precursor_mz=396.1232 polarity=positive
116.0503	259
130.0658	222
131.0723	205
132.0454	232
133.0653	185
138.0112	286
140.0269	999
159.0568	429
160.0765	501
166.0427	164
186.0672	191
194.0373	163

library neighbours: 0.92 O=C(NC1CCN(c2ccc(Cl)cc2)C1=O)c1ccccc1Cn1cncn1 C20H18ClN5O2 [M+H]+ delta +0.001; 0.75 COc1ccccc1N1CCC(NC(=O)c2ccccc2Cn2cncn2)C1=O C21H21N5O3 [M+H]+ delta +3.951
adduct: [M+H]+
neutral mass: 395.1149
candidate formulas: C17H19ClFN5O3 (-0.3 ppm), C20H18ClN5O2 (+2.6 ppm), C10H15F6N7O3 (+4.7 ppm), C13H23ClN5O5P (+8.6 ppm); 149 CHNOPSFCl formulas within 10 ppm
formula: C20H18ClN5O2
fragments: 166.0427 C9H9ClN+; 160.0765 C10H10NO+; 140.0269 C7H7ClN+; 138.0112 C7H5ClN+; 132.0454 C8H6NO+; 131.0723 C9H9N+; 130.0658 C9H8N+; 116.0503 C8H6N+
groups: amide, lactam, benzene ring, aryl chloride
smiles: O=C(NC1CCN(c2cccc(Cl)c2)C1=O)c1ccccc1Cn1cncn1
instrument: Bruker timsTOF Pro 2
collision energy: 60 eV
ccs: 187.6
